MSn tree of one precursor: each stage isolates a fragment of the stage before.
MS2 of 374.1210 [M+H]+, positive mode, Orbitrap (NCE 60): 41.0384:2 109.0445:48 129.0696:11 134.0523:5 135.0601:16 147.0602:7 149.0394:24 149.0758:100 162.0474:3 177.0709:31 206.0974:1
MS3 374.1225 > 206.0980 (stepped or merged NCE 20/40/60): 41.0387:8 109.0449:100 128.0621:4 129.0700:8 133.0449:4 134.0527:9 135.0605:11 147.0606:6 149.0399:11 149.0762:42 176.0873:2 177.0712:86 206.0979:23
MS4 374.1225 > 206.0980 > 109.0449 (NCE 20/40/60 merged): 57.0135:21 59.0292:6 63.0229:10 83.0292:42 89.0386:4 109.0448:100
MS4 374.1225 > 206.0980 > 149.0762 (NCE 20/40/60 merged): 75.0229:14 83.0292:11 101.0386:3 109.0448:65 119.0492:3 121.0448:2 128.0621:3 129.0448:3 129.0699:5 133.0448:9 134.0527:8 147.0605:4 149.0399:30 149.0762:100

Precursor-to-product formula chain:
C20H21FNO3S+ -(C8H8O2S)-> C12H13FNO+ -(C5H7NO)-> C7H6F+
C20H21FNO3S+ -(C8H8O2S)-> C12H13FNO+ -(C2H3NO)-> C10H10F+
Formula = C20H20FNO3S
Smiles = CC(=O)Oc1cc2c(s1)CCN(C(C(=O)C1CC1)c1ccccc1F)C2
Name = Prasugrel
